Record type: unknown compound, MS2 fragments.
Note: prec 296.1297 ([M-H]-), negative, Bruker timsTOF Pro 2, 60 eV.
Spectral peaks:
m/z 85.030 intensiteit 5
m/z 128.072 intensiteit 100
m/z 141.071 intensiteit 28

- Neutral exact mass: 297.1365
- Which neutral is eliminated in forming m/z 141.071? C7H9NO3
- Elemental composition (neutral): C18H19NO3
- Unsaturation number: 10
- Functional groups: carboxylic acid; amide; benzene ring; pyrrolidine
- Top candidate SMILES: CC1(C(=O)O)CCN(C(=O)Cc2cccc3ccccc23)C1
